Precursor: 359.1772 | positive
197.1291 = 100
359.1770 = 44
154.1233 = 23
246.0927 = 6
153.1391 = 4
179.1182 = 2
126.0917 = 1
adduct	[M+H]+
formula	C20H23FN2O3
fragments	246.0927 C14H13FNO2+, 154.1233 C9H16NO+, 153.1391 C9H17N2+
smiles	O=C(NCCCN1CCCCCC1=O)c1ccc(-c2ccc(F)cc2)o1
instrument	Bruker timsTOF Pro 2
collision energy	20 eV
ccs	192.2
